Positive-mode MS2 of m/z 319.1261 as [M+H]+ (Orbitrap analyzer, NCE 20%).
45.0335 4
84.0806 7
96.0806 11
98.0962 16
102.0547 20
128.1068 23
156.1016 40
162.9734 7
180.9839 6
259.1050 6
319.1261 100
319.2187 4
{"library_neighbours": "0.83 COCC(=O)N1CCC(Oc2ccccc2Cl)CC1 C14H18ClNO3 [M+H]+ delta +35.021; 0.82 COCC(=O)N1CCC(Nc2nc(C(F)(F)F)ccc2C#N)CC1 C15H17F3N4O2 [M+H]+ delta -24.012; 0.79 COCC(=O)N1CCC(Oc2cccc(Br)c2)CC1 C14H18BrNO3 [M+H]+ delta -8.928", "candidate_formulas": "C14H17F3N2O3 (-1.0 ppm), C9H23FN4O3S2 (-2.3 ppm), C11H24ClFN2O3S (+2.5 ppm); 29 CHNOPSFCl formulas within 5 ppm", "formula": "C14H17F3N2O3", "smiles": "COCC(=O)N1CCC(COc2cccc(C(F)(F)F)n2)C1"}
